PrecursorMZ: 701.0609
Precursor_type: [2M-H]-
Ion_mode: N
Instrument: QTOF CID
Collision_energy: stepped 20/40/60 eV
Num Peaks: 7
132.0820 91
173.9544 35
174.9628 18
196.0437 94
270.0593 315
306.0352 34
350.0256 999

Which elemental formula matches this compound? C16H14ClNO4S. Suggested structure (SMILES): O=C(O)c1ccc(Cl)c(S(=O)(=O)Nc2ccc3c(c2)CCC3)c1.
